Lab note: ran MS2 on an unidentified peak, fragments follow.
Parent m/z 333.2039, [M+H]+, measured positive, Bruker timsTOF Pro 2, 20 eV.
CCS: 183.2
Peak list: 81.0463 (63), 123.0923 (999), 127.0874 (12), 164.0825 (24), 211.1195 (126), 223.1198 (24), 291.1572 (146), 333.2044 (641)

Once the [M+H]+ adduct is accounted for, M = 333.2039 - 1.0073 = 332.1966 Da.
Taking C16H24N6O2 from the 28 candidates at 10 ppm (+1.7 ppm error, RDBE 8).
Fragment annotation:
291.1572 C13H19N6O2+, loss of propene (C3H6)
211.1195 C9H15N4O2+, loss of C7H10N2
123.0923 C7H11N2+, loss of C9H14N4O2
81.0463 C4H5N2+, loss of C12H20N4O2
Substructures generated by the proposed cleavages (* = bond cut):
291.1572 *n1cncc1CN1CCC(NC(C)=O)(c2nc(C)no2)C1
211.1195 *N1CCC(NC(C)=O)(c2nc(C)no2)C1
123.0923 *Cc1cncn1C(C)C
81.0463 *Cc1cncn1*
Match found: C16H24N6O2 / CC(=O)NC1(c2nc(C)no2)CCN(Cc2cncn2C(C)C)C1
